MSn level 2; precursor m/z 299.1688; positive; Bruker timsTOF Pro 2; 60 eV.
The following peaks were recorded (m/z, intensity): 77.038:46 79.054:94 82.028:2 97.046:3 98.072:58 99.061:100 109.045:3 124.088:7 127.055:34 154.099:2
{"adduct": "[M+H]+", "formula": "C14H20F2N4O", "groups": "amide", "smiles": "Cc1nc(C)n(C2CN(C(=O)C3CCCCC3(F)F)C2)n1"}
